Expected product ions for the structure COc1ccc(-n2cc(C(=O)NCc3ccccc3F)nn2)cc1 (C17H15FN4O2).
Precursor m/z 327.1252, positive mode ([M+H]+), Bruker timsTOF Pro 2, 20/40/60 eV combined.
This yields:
mz = [83.029,109.045,117.058,131.037,133.053,146.061,147.063,148.076,174.056,227.074,270.093,327.126];
intensity = [11.1,100.0,3.5,3.2,18.2,3.7,4.7,18.6,17.8,4.7,6.3,3.4];
ion = ["","C7H6F+","","","","","","","","","","C17H16FN4O2+"]
